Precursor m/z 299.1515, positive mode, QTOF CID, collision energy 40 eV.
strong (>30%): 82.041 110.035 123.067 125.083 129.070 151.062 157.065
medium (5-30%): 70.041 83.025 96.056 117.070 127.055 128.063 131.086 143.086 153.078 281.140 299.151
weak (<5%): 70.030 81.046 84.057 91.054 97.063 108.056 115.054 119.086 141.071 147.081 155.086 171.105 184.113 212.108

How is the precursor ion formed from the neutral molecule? [M+H]+
Which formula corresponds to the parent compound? C16H18N4O2
What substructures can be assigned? amide; alcohol; benzene ring
Give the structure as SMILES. O=C(N1CCn2cnnc2C1)C1(O)CCc2ccccc2C1
Molecule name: 2-{5H,6H,7H,8H-[1,2,4]triazolo[4,3-a]pyrazine-7-carbonyl}-1,2,3,4-tetrahydronaphthalen-2-ol
